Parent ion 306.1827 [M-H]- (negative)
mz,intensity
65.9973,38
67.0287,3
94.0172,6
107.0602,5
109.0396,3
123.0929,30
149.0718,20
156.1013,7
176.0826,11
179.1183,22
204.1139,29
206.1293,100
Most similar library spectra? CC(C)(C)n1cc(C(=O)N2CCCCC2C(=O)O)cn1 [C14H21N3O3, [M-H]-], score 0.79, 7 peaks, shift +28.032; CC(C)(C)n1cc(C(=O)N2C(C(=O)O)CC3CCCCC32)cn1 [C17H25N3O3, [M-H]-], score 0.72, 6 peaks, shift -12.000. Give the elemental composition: C16H25N3O3. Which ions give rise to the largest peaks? 206.1293 C11H16N3O-; 204.1139 C11H14N3O-; 179.1183 C10H15N2O-; 149.0718 C8H9N2O-; 123.0929 C7H11N2-. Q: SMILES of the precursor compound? CC(C)(C)n1cc(C(=O)N2CCCC(CCC(=O)O)C2)cn1. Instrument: Bruker timsTOF Pro 2. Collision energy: 60 eV. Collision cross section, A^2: 175.9.
